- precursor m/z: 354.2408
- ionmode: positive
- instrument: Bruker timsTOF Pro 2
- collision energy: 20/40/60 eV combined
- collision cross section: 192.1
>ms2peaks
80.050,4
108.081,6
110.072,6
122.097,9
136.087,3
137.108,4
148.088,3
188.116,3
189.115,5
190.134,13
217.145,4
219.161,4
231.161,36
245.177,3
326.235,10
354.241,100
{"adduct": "[M+H]+", "formula": "C19H27N7", "fragments": "231.161 C13H19N4+, 190.134 C11H16N3+, 122.097 C8H12N+, 110.072 C5H8N3+, 108.081 C7H10N+", "groups": "tertiary amine, pyrrolidine", "smiles": "c1c(CN2CC(c3nc(C4CC4)n[nH]3)C(C3CC3)C2)nnn1C1CCC1"}
